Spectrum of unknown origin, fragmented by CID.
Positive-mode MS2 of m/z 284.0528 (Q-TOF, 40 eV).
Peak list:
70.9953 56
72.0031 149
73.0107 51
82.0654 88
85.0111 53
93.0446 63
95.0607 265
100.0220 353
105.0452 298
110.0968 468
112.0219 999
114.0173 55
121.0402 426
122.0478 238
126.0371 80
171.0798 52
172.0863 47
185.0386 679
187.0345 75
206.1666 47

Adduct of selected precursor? [M+H]+
Neutral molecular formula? C11H13N3O2S2
Top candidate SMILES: Cc1csc(CNc2ccc(S(C)(=O)=O)nc2)n1
